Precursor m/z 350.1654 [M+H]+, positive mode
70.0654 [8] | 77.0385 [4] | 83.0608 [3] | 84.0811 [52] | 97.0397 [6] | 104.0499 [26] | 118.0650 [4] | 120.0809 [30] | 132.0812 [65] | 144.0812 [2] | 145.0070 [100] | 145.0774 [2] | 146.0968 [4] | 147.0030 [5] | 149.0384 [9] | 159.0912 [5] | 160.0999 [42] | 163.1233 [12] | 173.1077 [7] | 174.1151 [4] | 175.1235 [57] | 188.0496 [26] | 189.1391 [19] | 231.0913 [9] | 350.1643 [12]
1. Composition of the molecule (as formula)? C16H23N5O2S
2. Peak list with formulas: 189.1391 C12H17N2+, 175.1235 C11H15N2+, 160.0999 C10H12N2+, 145.0070 C4H5N2O2S+, 132.0812 C9H10N+, 120.0809 C8H10N+, 104.0499 C7H6N+, 84.0811 C5H10N+
3. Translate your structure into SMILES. Cn1cc(S(=O)(=O)NCCN2CCN(c3ccccc3)CC2)cn1
4. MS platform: Bruker timsTOF Pro 2
5. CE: 40 eV
6. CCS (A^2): 185.3
